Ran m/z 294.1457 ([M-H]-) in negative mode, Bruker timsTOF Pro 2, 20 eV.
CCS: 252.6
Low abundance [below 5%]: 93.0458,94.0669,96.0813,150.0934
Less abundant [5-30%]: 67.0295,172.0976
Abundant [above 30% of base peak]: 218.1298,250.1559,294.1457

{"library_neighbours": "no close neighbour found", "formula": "C14H21N3O4", "fragments": "250.1559 C13H20N3O2-; 218.1298 C12H16N3O-; 172.0976 C8H14NO3-; 67.0295 C3H3N2-", "neutral_losses": "CO2 (carbon dioxide) to 250.1559", "rdbe": "6", "name": "3-(methoxymethyl)-1-[2-(1H-pyrazol-1-yl)propanoyl]piperidine-3-carboxylic acid", "smiles": "COCC1(C(=O)O)CCCN(C(=O)C(C)n2cccn2)C1"}
